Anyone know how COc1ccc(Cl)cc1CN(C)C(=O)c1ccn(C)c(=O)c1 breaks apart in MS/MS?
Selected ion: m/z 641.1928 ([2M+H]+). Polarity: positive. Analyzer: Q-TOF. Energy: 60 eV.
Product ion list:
m/z 91.0556=0.08 110.0616=0.03 125.0143=0.09 155.0260=1.00 321.1003=0.63.
